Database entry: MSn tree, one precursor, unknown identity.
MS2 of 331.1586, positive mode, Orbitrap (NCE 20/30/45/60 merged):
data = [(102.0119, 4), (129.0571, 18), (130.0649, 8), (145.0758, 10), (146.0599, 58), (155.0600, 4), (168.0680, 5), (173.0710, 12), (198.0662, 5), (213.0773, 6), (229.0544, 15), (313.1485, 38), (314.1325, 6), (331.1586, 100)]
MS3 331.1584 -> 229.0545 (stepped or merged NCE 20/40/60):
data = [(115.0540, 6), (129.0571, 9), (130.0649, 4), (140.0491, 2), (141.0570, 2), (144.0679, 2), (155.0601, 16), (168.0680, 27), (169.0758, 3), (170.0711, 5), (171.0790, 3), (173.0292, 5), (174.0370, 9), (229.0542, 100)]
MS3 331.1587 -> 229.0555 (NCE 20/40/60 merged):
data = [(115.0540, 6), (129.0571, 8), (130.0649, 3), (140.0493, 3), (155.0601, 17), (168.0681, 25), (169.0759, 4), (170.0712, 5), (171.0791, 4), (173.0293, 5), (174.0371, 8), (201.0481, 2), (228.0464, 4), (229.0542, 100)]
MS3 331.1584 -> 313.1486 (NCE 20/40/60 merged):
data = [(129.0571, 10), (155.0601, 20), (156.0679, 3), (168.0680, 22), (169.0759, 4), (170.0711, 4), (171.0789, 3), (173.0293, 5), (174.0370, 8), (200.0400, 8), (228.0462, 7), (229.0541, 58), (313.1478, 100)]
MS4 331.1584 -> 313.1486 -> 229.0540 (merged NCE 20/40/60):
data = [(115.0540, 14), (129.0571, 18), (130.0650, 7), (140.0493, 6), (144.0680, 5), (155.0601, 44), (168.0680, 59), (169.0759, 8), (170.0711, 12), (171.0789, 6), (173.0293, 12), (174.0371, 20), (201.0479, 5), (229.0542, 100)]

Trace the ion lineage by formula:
C17H23N4OS+ -(C6H14O)-> C11H9N4S+
C17H23N4OS+ -(H2O)-> C17H21N4S+ -(C6H12)-> C11H9N4S+
Determine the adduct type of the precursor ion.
[M+H]+
Formula:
C17H22N4OS
Proposed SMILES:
C(CC)CCCSc1nnc2c(n1)OC(C)Nc1ccccc1-2
